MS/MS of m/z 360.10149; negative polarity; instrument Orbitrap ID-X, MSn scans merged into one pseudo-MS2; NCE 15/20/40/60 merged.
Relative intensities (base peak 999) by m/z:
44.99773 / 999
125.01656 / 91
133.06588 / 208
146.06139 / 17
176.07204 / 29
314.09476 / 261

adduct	[M+HCOO]-
formula	C18H18ClNO2
neutral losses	CH2O2 (formic acid from the adduct) to 314.09476
smiles	O=C(NCCc1cccc(Cl)c1)C1COc2ccccc2C1
